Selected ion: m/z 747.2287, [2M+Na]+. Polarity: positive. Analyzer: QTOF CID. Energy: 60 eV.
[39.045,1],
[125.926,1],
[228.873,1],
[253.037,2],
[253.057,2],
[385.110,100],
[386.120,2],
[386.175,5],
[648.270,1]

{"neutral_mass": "362.1201", "formula": "C20H18N4OS", "groups": "amide, benzene ring, imidazole, thiazole", "smiles": "Cc1nc(C(=O)NC(c2ccccc2)c2nc3ccccc3n2C)cs1", "name": "2-methyl-N-[(1-methyl-1H-1,3-benzodiazol-2-yl)(phenyl)methyl]-1,3-thiazole-4-carboxamide"}
